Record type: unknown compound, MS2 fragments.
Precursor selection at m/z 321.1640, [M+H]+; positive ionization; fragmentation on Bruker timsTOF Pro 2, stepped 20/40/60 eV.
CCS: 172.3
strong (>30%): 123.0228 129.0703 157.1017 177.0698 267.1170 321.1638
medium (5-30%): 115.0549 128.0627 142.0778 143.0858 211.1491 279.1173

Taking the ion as [M+H]+, the neutral mass is 321.1640 - 1.0073 = 320.1567 Da.
Accurate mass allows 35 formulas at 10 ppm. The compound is C17H24N2O2S (+2.7 ppm, 7 rings plus double bonds).
Annotated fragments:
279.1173 C14H19N2O2S+, loss of C3H6
267.1170 C13H19N2O2S+, loss of C4H6
157.1017 C12H13+, loss of C5H12N2O2S
129.0703 C10H9+, loss of C7H16N2O2S
128.0627 C10H8+, loss of C7H17N2O2S
Observed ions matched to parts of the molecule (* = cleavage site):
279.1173 *C(*)N(C)S(=O)(=O)N1CCC2(CCc3ccccc32)C1
267.1170 *N(C)S(=O)(=O)N1CCC2(CCc3ccccc32)C1
157.1017 *CCC1(C*)CCc2ccccc21
Compound: N1(S(=O)(=O)N(C)C2CCC2)CCC2(CCc3ccccc32)C1; Formula: C17H24N2O2S
